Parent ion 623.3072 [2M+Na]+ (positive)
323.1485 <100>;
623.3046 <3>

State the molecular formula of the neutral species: C16H20N4O2
Precursor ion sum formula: C32H40N8NaO4+
Determine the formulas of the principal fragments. 323.1485 C16H20N4NaO2+
Instrument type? Bruker timsTOF Pro 2
Which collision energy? 20 eV
Collision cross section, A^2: 242.1
